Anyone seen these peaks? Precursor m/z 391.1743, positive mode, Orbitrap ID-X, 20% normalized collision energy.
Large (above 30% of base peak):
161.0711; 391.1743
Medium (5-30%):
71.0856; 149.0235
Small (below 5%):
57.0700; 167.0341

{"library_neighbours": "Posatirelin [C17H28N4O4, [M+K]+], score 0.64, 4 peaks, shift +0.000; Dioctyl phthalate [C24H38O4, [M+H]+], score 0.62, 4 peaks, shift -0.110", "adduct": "[M+H]+", "candidate_formulas": "C14H29ClF2N4O2S (+0.6 ppm), C20H21F3N4O (+0.7 ppm), C20H29F3S2 (+1.9 ppm), C14H26N6O5S (-3.9 ppm), C14H32ClN2O6P (-4.2 ppm); 58 CHNOPSFCl formulas within 5 ppm", "formula": "C20H21F3N4O", "name": "Flibanserin", "smiles": "O=c1[nH]c2ccccc2n1CCN1CCN(c2cccc(C(F)(F)F)c2)CC1"}
